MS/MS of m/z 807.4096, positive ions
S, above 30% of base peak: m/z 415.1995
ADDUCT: [2M+Na]+
FORMULA: C24H28N2O3
FRAGMENTS: 415.1995 C24H28N2NaO3+
INSTRUMENT: Bruker timsTOF Pro 2
COLLISION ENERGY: 60 eV
CCS: 289.5
